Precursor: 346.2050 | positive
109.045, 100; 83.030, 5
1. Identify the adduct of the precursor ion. [M+H]+
2. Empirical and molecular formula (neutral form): C18H24FN5O
3. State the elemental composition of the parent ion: C18H25FN5O+
4. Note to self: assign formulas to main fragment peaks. 109.045 C7H6F+
5. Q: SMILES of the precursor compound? CCNC(=O)N1CCC(NCc2cnn(Cc3ccc(F)cc3)c2)C1
6. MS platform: Bruker timsTOF Pro 2
7. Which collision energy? 60 eV
8. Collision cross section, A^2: 187.4
